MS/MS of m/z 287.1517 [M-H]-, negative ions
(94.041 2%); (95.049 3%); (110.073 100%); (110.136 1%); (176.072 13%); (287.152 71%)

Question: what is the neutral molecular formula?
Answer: C15H20N4O2
Question: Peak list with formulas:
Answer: 176.072 C10H10NO2-, 110.073 C5H8N3-, 95.049 C6H7O-
Question: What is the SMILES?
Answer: Cc1cccc(C(=O)NCCn2cnnc2C(C)C)c1O
Question: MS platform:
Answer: Bruker timsTOF Pro 2
Question: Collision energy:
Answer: 20 eV
Question: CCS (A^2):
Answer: 174.0
